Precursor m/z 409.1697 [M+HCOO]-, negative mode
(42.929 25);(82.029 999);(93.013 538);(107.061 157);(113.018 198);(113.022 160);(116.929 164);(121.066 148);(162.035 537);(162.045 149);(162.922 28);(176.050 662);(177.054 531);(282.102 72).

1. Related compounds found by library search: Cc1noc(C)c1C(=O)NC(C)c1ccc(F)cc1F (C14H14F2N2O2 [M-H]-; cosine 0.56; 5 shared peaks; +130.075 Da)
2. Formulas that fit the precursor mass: C18H22F2N4O2 (+1.1 ppm), C15H29ClN4O2S (+4.2 ppm), C16H30FN2O2PS (-9.5 ppm); 64 CHNOPSFCl formulas within 10 ppm
3. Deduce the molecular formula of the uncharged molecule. C18H22F2N4O2
4. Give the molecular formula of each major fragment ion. 113.022 C6H3F2-; 107.061 C6H7N2-; 93.013 C6H2F-; 82.029 C4H4NO-
5. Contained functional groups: urea, benzene ring, morpholine, pyrazole, aryl fluoride
6. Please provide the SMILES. CCC(NC(=O)N1CCOC(c2cnn(C)c2)C1)c1ccc(F)cc1F
7. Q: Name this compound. N-[1-(2,4-difluorophenyl)propyl]-2-(1-methyl-1H-pyrazol-4-yl)morpholine-4-carboxamide
8. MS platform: Bruker timsTOF Pro 2
9. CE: 60 eV
10. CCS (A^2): 205.8
